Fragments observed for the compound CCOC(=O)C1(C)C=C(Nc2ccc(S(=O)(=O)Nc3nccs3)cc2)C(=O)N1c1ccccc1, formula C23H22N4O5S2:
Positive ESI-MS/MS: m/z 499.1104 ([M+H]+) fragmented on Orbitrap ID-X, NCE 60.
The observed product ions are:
118.0649 56 C8H8N+
131.0488 27 C9H7O+
158.0596 75
170.0597 28 C11H8NO+
186.0546 77
233.1070 53
261.1020 22 C17H13N2O+
262.1096 999
263.1171 29
277.0969 21 C17H13N2O2+
278.1047 46
294.0997 146
305.0920 100 C18H13N2O3+
